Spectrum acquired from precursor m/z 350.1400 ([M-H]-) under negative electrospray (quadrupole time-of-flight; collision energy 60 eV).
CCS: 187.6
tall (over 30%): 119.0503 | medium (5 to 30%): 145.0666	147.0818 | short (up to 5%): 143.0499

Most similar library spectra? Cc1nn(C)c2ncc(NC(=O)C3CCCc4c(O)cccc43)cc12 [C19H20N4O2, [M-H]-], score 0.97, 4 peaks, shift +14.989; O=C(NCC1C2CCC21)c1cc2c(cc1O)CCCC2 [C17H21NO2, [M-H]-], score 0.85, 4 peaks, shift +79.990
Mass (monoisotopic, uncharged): 351.1471
Which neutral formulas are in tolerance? C21H21NO4 (+0.6 ppm), C9H24F3N7S2 (-4.0 ppm), C13H22FN3O7 (+8.8 ppm); 59 CHNOPSFCl formulas within 10 ppm
Assigned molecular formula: C21H21NO4
What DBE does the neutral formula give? 12
Identify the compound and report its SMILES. O=C(NC1(c2ccc3c(c2)OCO3)CC1)C1CCCc2c(O)cccc21
Known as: N-[1-(1,3-dioxaindan-5-yl)cyclopropyl]-5-hydroxy-1,2,3,4-tetrahydronaphthalene-1-carboxamide
